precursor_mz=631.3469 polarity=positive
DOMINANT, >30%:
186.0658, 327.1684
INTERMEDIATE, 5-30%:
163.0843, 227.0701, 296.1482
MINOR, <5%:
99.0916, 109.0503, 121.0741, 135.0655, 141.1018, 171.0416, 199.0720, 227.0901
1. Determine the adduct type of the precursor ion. [2M+Na]+
2. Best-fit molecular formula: C17H24N2O3
3. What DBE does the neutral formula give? 7
4. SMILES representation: C(=CC)c1ccc(OCC(=O)N2CCNCC2C)c(OC)c1
5. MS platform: Bruker timsTOF Pro 2
6. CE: 60 eV
7. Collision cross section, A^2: 262.3
